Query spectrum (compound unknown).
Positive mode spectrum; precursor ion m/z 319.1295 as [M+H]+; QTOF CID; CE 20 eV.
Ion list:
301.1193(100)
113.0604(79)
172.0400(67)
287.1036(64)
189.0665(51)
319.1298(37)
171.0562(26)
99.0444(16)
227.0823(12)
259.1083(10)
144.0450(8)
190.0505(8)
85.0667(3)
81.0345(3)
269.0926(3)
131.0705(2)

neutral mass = 318.1216
precursor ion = C16H19N2O5+
fragments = 301.1193 C16H17N2O4+; 287.1036 C15H15N2O4+; 189.0665 C10H9N2O2+; 172.0400 C10H6NO2+; 113.0604 C6H9O2+
neutral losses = H2O (water) to 301.1193, CH4O (methanol) to 287.1036
formula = C16H18N2O5
rdbe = 9
groups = carboxylic acid, amide, methoxy, benzene ring, pyridine
smiles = COCC(C)(CC(=O)O)NC(=O)c1cc2ccccc2c(=O)[nH]1
name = 4-methoxy-3-methyl-3-[(1-oxo-1,2-dihydroisoquinolin-3-yl)formamido]butanoic acid
